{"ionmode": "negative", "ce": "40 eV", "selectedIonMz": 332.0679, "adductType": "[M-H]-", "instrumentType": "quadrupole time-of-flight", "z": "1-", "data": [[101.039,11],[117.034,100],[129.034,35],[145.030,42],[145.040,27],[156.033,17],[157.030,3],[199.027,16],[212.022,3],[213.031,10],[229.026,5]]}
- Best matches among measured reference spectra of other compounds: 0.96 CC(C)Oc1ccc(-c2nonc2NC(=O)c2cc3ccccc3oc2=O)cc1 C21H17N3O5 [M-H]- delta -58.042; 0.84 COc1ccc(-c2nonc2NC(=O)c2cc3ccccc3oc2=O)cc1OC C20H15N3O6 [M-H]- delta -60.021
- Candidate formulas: C11H16F4NO4P (-0.4 ppm), C18H11N3O4 (+0.7 ppm), C8H14F3N5O4S (+10.0 ppm); 82 CHNOPSFCl formulas within 10 ppm
- Composition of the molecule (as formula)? C18H11N3O4
- Suggested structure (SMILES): c1(-c2ccccc2)nonc1NC(=O)c1cc2ccccc2oc1=O
